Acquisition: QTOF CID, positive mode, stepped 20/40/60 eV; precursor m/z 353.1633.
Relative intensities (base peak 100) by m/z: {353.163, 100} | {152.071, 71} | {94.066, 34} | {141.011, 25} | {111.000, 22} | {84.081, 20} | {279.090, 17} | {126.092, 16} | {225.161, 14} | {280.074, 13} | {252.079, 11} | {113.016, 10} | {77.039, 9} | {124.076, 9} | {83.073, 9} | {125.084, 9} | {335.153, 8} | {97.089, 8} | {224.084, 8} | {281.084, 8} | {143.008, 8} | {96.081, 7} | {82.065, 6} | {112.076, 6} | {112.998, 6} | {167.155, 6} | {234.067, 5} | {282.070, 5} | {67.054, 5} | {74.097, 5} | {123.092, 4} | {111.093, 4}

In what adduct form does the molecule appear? [M+H]+
Exact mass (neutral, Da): 352.1554
Assign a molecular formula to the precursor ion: C18H26ClN2O3+
Can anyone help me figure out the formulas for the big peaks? 152.071 C8H10NO2+; 141.011 C7H6ClO+; 111.000 C6H4Cl+; 94.066 C6H8N+; 84.081 C5H10N+
Which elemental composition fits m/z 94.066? C6H8N+
From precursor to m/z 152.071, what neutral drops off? C10H16ClNO
Diagnostic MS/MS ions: 84.081 = tetrahydropyridinium (piperidine type), 77.039 = phenyl
What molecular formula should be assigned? C18H25ClN2O3
Degree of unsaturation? 7
Functional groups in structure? amide, benzene ring, piperidine, aryl chloride
Give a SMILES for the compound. C1(C(=O)NCC(C)C)CCCN(C(=O)COc2ccc(Cl)cc2)C1
